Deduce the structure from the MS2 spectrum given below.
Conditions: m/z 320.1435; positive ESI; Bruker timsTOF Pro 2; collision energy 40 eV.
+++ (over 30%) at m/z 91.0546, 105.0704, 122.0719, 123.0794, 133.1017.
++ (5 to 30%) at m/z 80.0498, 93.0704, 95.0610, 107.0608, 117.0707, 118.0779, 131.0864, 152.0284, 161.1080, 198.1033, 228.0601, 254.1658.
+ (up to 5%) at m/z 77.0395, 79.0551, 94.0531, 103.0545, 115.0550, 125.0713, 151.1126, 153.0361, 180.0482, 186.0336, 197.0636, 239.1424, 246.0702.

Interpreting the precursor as [M+H]+ gives M = 320.1435 - 1.0073, i.e. 319.1362 Da.
My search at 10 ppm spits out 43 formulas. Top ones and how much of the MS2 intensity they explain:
C16H21N3O2S +2.4 ppm, 100%
C11H19F2N7S -8.9 ppm, 99%
C16H18FN3O3 +9.4 ppm, 98%
While C16H21N3O2S and C11H19F2N7S explain an equal share of the peaks, the assignment goes to C16H21N3O2S (+2.4 ppm, RDBE 8).
Peak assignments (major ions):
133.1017 C10H13+, loss of C6H9N3O2S
131.0864 C10H11+, loss of C6H11N3O2S
122.0719 C6H8N3+, loss of C10H14O2S
107.0608 C6H7N2+, loss of C10H15NO2S
95.0610 C5H7N2+, loss of C11H15NO2S
Matched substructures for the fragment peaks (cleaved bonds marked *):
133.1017 *c1ccc(C(C)(C)C)cc1
131.0864 *c1ccc(C(C)(C)C)cc1
122.0719 *NCc1ncc(C)cn1
107.0608 *Cc1ncc(C)cn1
Match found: C16H21N3O2S / Cc1cnc(CNS(=O)(=O)c2ccc(C(C)(C)C)cc2)nc1
